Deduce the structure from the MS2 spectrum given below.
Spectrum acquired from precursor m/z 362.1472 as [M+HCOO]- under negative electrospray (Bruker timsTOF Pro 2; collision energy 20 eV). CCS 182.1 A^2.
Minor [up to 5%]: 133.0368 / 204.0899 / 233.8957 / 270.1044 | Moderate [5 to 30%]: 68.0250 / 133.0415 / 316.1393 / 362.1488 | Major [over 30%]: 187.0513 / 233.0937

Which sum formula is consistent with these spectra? C15H19N5O3. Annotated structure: CCOc1ncccc1C(=O)N1CCC(O)(Cn2ccnn2)C1.
